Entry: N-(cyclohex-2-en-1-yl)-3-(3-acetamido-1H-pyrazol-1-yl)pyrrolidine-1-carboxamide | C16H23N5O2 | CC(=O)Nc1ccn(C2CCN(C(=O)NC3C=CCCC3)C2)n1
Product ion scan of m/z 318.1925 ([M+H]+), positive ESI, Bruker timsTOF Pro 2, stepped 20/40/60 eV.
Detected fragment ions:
[108.056,0.23], [126.066,0.16], [136.087,0.21], [179.093,0.35], [195.124,0.16], [196.120,0.20], [221.104,1.00], [238.130,0.72]
Collision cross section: 172.3
